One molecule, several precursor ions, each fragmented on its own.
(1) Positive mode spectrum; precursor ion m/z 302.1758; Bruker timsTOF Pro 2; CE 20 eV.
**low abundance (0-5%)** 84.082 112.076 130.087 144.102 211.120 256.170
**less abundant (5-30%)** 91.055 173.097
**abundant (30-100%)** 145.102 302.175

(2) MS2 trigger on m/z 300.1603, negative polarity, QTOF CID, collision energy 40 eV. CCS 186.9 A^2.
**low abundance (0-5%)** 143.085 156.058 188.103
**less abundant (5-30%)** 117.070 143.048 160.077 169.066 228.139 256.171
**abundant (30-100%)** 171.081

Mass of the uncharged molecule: 301.1685 from 302.1758 as [M+H]+; 301.1676 from 300.1603 as [M-H]-.
{"formula": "C18H23NO3", "fragments": "from the [M-H]- precursor, 256.171 C17H22NO-, 228.139 C15H18NO-, 171.081 C12H11O-, 160.077 C10H10NO-, 117.070 C9H9-", "smiles": "CC1(C(=O)O)CCN(C(=O)C2(Cc3ccccc3)CCC2)C1"}
